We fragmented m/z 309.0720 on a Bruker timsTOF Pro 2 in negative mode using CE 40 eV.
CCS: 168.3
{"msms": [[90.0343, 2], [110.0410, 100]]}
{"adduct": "[M-H]-", "candidate_formulas": "C14H15FN2O3S (+1.7 ppm), C9H11ClN10O (-4.2 ppm), C10H19F4O2PS (+4.3 ppm); 64 CHNOPSFCl formulas within 10 ppm", "formula": "C14H15FN2O3S", "fragments": "110.0410 C6H5FN-", "groups": "amide; benzene ring; aryl fluoride", "smiles": "C(C)(C(=O)Nc1ccccc1F)S(=O)Cc1cc(C)on1"}
